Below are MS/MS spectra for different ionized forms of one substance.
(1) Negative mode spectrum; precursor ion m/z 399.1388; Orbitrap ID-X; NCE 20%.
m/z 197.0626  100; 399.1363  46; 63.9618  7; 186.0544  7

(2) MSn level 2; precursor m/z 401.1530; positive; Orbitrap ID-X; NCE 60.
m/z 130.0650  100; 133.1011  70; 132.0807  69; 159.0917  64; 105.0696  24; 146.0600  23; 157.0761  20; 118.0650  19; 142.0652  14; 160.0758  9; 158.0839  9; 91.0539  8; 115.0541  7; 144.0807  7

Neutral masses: 400.1461 from 399.1388 as [M-H]-, 400.1457 from 401.1530 as [M+H]+.
{"formula": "C21H24N2O4S", "fragments": "from the [M+H]+ precursor, 159.0917 C10H11N2+, 157.0761 C10H9N2+, 133.1011 C10H13+, 132.0807 C9H10N+, 130.0650 C9H8N+", "class": "Benzene and substituted derivatives / Benzenesulfonamides", "smiles": "Cc1cc(C)c(C)c(S(=O)(=O)NC(Cc2c[nH]c3ccccc23)C(=O)O)c1C"}
